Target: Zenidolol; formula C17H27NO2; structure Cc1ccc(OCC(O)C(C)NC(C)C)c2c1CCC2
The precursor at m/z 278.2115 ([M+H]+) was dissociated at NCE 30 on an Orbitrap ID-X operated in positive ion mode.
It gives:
- abundant, 30-100%: 86.096 [C5H12N+] / 130.123 [C7H16NO+] / 161.096 [C11H13O+] / 201.128 [C14H17O+] / 278.212 [C17H28NO2+]
- less abundant, 5-30%: 44.050 [C2H6N+] / 58.065 [C3H8N+] / 60.081 [C3H10N+] / 70.065 [C4H8N+] / 72.081 [C4H10N+] / 88.076 [C4H10NO+] / 112.112 [C7H14N+] / 131.086 [C10H11+] / 145.101 [C11H13+] / 147.081 [C10H11O+] / 173.133 [C13H17+]
